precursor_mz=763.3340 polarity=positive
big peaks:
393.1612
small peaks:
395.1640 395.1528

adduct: [2M+Na]+
formula: C21H26N2O2S
precursor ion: C42H52N4NaO4S2+
instrument: Bruker timsTOF Pro 2
collision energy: 60 eV
ccs: 283.3
